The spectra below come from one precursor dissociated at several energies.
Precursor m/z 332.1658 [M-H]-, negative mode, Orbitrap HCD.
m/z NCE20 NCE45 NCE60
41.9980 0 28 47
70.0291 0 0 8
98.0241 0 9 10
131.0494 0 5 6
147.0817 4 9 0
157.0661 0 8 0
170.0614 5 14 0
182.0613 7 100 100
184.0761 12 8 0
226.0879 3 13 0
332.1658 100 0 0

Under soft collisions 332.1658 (C22H22NO2-) leads; under hard collisions 182.0613 (C12H8NO-) leads.
What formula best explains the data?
C22H23NO2
Give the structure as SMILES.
N(CC(C)(O)CCc1ccccc1)C(=O)c1cccc2ccccc12
